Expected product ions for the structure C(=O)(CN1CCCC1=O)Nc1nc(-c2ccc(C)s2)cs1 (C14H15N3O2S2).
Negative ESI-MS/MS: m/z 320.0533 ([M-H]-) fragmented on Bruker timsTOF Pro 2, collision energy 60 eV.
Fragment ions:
70.984 6
93.046 2
134.003 3
152.984 25
159.006 8
161.015 5
166.061 100
193.999 8
CCS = 181.6
